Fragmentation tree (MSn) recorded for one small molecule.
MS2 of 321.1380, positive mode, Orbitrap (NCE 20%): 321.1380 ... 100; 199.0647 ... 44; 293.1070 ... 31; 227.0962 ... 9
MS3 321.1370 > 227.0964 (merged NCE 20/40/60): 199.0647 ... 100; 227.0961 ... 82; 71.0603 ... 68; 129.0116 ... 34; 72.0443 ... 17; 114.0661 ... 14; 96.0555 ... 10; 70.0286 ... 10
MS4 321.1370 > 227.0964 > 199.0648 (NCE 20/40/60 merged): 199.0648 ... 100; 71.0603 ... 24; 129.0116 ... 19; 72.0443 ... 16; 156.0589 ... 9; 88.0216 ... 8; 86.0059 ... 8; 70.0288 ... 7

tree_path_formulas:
C15H21N4O2S+ -(C6H6O)-> C9H15N4OS+ -(C2H4)-> C7H11N4OS+
Which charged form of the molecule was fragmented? [M+H]+. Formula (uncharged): C15H20N4O2S. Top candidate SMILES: CCOc1nc(SCCOc2ccccc2)nc(N(C)C)n1.
